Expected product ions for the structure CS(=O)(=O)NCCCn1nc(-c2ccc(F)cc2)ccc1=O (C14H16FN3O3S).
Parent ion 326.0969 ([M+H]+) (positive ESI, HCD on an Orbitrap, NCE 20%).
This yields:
# low abundance (≤ 5 %)
108.0112 [C2H6NO2S+], 203.0616 [C11H8FN2O+]
# less abundant (5–30 %)
136.0426 [C4H10NO2S+], 191.0614 [C10H8FN2O+]
# abundant (> 30 %)
231.0928 [C13H12FN2O+], 326.0966 [C14H17FN3O3S+]
